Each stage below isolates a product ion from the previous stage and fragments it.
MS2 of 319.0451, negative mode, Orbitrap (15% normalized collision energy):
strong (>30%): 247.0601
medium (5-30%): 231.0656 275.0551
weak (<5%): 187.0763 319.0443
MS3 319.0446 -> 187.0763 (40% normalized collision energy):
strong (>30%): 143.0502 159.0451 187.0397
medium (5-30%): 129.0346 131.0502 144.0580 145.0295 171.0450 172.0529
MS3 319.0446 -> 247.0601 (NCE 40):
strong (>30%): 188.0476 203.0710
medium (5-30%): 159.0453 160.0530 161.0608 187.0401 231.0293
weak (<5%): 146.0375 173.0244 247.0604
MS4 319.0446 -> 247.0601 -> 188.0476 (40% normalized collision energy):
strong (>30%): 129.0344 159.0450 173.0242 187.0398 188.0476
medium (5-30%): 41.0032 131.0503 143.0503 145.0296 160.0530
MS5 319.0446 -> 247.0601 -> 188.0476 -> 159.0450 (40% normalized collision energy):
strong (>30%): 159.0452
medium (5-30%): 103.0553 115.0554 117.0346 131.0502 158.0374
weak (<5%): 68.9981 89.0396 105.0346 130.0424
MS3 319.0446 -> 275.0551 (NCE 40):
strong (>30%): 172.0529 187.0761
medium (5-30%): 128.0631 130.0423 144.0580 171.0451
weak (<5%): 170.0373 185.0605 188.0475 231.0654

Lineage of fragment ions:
C15H11O8- -(C3O6)-> C12H11O2-
C15H11O8- -(C2O3)-> C13H11O5-
C15H11O8- -(CO2)-> C14H11O6-
ADDUCT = [M-H]-
FORMULA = C15H12O8
CLASS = Benzoic acids and derivatives
SMILES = c1(-c2c(C)cc(C(=O)O)oc2=O)cc(OC)cc(O)c1C(=O)O
NAME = alternarian acid
